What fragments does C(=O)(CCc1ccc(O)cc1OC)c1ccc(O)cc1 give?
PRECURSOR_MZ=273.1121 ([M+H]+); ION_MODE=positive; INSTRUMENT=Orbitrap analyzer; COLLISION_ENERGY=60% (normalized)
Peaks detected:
|| Ion m/z || Int. || annotation ||
|| 77.038 || 3 || C6H5+ ||
|| 79.054 || 25 || C6H7+ ||
|| 95.049 || 15 || C6H7O+ ||
|| 97.007 || 4 || C8H+ ||
|| 107.049 || 100 || C7H7O+ ||
|| 123.044 || 5 || C7H7O2+ ||
|| 125.002 || 4 || C9HO+ ||
|| 125.059 || 16 || C7H9O2+ ||
|| 137.059 || 71 || C8H9O2+ ||
